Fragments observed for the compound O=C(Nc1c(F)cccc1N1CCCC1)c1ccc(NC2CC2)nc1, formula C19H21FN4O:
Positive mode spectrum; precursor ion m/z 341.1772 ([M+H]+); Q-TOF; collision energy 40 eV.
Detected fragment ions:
over 30%	161.072 [C9H9N2O+]
5 to 30%	106.065	118.053 [C7H6N2+]	133.076 [C8H9N2+]	134.063
up to 5%	94.065	163.087 [C9H11N2O+]
Ion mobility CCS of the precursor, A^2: 183.6
